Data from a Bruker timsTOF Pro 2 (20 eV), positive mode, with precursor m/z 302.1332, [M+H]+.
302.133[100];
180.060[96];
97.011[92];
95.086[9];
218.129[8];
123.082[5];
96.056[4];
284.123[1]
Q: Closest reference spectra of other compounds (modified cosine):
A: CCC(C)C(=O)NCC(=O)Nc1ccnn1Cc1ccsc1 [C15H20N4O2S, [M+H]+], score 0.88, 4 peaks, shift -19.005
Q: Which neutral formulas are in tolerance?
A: C11H14F3N7 (-1.2 ppm), C8H21ClFN7S (+2.5 ppm), C16H19N3OS (+3.5 ppm), C13H17F2N3O3 (+7.1 ppm); 31 CHNOPSFCl formulas within 10 ppm
Q: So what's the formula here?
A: C16H19N3OS
Q: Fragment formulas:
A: 218.129 C12H16N3O+, 180.060 C8H10N3S+, 123.082 C8H11O+, 97.011 C5H5S+, 96.056 C4H6N3+, 95.086 C7H11+
Q: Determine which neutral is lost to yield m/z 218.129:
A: C4H4S
Q: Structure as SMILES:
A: O=C(Nc1ccnn1Cc1ccsc1)C1CC2CCC1C2
Q: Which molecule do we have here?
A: N-{1-[(thiophen-3-yl)methyl]-1H-pyrazol-5-yl}bicyclo[2.2.1]heptane-2-carboxamide
